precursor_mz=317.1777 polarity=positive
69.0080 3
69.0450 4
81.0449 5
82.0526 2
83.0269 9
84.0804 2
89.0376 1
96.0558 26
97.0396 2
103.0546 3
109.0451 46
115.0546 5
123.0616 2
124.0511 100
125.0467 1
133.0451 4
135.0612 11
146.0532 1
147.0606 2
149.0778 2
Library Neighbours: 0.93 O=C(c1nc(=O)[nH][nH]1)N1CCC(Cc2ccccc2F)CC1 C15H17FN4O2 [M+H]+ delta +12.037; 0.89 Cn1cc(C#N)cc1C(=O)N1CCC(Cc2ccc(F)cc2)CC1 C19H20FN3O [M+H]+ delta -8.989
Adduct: [M+H]+
Formula: C17H21FN4O
Fragments: 124.0511 C5H6N3O+, 109.0451 C7H6F+, 96.0558 C4H6N3+
Diagnostic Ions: 109.0451 = fluorobenzyl
Rdbe: 9
Groups: urea; benzene ring; piperidine; pyrazole; aryl fluoride
Smiles: Cn1nccc1NC(=O)N1CCC(Cc2cccc(F)c2)CC1
Name: 4-[(3-fluorophenyl)methyl]-N-(1-methyl-1H-pyrazol-5-yl)piperidine-1-carboxamide
Instrument: Bruker timsTOF Pro 2
Collision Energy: 60 eV
Ccs: 184.8
